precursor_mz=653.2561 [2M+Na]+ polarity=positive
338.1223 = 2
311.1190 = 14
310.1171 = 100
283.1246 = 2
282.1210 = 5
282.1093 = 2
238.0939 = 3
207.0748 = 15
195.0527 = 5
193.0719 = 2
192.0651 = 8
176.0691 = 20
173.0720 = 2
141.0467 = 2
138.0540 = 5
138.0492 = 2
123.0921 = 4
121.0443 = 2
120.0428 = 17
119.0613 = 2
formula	C15H17N5O3
smiles	CC(C(=O)N1CCC(C(=O)O)C1)n1nnc(-c2ccccc2)n1
instrument	Bruker timsTOF Pro 2
collision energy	60 eV
ccs	241.7
